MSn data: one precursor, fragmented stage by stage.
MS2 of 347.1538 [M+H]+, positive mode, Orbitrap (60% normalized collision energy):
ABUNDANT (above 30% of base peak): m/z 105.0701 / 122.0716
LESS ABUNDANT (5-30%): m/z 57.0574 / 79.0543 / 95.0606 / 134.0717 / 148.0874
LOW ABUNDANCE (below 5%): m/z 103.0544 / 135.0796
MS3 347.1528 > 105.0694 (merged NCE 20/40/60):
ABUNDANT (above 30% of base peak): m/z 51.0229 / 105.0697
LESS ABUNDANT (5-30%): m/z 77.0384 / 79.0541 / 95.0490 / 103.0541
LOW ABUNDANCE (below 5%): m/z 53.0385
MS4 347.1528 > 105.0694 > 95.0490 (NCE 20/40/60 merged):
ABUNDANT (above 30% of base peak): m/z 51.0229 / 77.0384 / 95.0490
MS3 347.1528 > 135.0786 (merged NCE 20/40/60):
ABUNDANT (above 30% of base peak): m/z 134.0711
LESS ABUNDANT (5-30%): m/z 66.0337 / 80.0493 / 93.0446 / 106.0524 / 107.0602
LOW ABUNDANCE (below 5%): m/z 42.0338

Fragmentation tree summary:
C17H23N4O2S+ -(C9H14N4O2S)-> C8H9+
C17H23N4O2S+ -(C10H14NO2S)-> C7H9N3+
Identify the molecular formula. C17H22N4O2S. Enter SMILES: Cc1ccc(N2CC(N(C)S(=O)(=O)CCc3ccccc3)C2)nn1.
